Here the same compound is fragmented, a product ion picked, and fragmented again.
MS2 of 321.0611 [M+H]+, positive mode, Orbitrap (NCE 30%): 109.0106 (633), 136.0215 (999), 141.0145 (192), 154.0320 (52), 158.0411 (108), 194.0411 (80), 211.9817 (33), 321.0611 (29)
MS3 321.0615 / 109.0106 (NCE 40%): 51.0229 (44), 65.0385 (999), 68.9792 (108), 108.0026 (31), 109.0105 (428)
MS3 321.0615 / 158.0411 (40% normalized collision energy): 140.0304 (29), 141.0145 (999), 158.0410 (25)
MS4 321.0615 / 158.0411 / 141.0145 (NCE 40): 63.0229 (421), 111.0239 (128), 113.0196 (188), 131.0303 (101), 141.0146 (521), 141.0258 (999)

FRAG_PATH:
C14H11F2N4OS+, minus C7H5N3S gives C7H6F2NO+, minus H3N gives C7H3F2O+
- Give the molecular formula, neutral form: C14H10F2N4OS
- What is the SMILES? O=C(NCc1cn(-c2ccsc2)nn1)c1c(F)cccc1F
